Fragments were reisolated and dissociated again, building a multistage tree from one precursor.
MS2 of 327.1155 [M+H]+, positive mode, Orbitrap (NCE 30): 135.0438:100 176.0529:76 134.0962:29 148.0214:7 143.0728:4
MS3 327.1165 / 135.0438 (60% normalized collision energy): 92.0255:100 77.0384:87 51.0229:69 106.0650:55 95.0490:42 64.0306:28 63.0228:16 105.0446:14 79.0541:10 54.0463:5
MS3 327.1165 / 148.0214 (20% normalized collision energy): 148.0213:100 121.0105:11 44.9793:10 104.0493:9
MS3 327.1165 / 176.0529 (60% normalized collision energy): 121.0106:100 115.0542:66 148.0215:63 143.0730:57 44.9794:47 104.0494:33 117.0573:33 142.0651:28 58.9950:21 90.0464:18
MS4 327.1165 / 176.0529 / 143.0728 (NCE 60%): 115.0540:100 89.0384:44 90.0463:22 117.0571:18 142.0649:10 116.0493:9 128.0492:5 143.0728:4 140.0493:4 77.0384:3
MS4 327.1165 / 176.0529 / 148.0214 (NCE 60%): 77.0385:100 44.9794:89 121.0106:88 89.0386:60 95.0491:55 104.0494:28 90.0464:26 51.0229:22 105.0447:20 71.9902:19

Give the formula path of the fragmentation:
C18H19N2O2S+, minus C10H12N2S gives C8H7O2+
C18H19N2O2S+, minus C10H13NO2 gives C8H6NS+
C18H19N2O2S+, minus C8H9NO2 gives C10H10NS+, minus HS gives C10H9N+
C18H19N2O2S+, minus C8H9NO2 gives C10H10NS+, minus C2H4 gives C8H6NS+
FORMULA: C18H18N2O2S
SMILES: COc1ccccc1C(=O)NC(=S)N1CCCc2ccccc21
